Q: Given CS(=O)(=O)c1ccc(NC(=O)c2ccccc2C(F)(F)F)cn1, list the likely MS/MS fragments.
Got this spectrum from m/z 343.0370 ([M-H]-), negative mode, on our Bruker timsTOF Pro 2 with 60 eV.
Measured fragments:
[68.996, 5.9],[89.014, 15.1],[90.022, 17.9],[118.018, 21.1],[125.021, 3.8],[145.028, 100.0],[235.049, 3.5]
Collision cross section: 173.7
